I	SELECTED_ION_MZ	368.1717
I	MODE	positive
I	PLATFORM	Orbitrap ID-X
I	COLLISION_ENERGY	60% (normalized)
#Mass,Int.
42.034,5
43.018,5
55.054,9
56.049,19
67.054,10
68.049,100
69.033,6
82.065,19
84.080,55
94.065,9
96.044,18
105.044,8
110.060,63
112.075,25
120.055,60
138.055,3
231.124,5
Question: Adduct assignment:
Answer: [M+H]+
Question: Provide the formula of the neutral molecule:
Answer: C19H21N5O3
Question: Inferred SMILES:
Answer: Cc1noc(C)c1CC(=O)N1CCC(c2nc(-c3ccccn3)no2)CC1
